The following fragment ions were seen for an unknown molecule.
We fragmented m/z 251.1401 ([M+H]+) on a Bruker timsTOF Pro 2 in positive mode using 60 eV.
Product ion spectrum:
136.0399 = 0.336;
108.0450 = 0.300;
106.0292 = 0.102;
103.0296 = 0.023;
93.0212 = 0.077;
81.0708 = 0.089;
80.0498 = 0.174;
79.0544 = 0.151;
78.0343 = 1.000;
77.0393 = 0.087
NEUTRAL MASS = 250.1317
PRECURSOR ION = C13H19N2O3+
FRAGMENTS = 136.0399 C7H6NO2+, 108.0450 C6H6NO+, 106.0292 C6H4NO+, 81.0708 C6H9+, 80.0498 C5H6N+, 79.0544 C6H7+, 78.0343 C5H4N+, 77.0393 C6H5+
FORMULA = C13H18N2O3
RDBE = 6
GROUPS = amide; alcohol; methoxy; pyridine
SMILES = COc1ncccc1C(=O)NC1CCC(CO)C1
